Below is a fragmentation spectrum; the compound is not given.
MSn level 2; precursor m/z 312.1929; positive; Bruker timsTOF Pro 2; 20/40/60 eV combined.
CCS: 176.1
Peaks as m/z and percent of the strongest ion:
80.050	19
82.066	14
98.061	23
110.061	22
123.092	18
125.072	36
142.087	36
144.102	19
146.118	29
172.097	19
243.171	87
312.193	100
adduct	[M+H]+
formula	C15H25N3O4
smiles	COCC1CC(OC)CN1C(=O)COc1c(C)nn(C)c1C
